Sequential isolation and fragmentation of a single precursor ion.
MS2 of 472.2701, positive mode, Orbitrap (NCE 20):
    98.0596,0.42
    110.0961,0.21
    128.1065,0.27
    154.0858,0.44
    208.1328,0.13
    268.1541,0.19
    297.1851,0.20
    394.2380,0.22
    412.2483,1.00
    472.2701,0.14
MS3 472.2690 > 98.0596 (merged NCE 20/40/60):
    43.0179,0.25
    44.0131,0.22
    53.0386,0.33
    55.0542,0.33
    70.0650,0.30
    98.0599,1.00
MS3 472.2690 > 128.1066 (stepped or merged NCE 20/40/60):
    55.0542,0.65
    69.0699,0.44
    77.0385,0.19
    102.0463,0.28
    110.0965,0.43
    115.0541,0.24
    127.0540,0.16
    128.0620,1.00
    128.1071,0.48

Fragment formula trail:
C27H38NO6+ -(C22H30O5)-> C5H8NO+
C27H38NO6+ -(C20H24O5)-> C7H14NO+
Anyone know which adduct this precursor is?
[M+H-2H2O]+
Neutral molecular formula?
C27H41NO8
Resolved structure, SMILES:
O(C(C)=O)C(C)C=CC(=O)NC1CC(C)C(CC=C(C)C=CC2OC(C)(O)CC3(CO3)C2O)OC1C
Which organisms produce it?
Burkholderia thailandensis
